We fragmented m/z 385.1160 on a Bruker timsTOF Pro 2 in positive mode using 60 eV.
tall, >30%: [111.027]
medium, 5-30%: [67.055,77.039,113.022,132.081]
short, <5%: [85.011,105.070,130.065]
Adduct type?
[M+H]+
Formula:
C19H20N4OS2
Identify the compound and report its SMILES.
O=C(CSc1nncn1CCc1cccs1)N1CCc2ccccc2C1
